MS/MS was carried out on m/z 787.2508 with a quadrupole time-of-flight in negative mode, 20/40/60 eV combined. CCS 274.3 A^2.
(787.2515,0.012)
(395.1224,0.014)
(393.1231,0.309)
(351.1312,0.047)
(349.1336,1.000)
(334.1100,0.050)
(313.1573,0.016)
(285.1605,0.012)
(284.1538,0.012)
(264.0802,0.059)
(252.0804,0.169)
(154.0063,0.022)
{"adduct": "[2M-H]-", "formula": "C19H23ClN2O5", "smiles": "C1CC(C(=O)NC(C(=O)O)c2ccc(OC)c(Cl)c2)CN(C(=O)C2CC2)C1", "name": "2-(3-chloro-4-methoxyphenyl)-2-[(1-cyclopropanecarbonylpiperidin-3-yl)formamido]acetic acid"}
